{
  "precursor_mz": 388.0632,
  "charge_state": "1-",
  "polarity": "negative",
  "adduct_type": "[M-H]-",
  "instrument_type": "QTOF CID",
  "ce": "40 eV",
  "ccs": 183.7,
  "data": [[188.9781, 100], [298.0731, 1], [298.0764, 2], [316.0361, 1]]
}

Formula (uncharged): C16H20ClNO6S. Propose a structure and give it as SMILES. CS(=O)(=O)c1ccc(Cl)c(C(=O)N(CCC(=O)O)CC2CCCO2)c1.
